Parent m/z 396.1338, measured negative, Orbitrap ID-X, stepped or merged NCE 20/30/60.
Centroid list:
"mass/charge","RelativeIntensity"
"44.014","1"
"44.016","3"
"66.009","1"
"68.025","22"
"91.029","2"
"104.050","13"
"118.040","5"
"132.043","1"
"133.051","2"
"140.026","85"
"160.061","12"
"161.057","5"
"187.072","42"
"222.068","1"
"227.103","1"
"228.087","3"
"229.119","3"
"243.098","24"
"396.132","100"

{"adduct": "[M-H]-", "formula": "C19H20ClN7O", "smiles": "Cc1ccc(NC(=O)C2CCCN(c3ccc(-n4cncn4)nn3)C2)c(Cl)c1"}
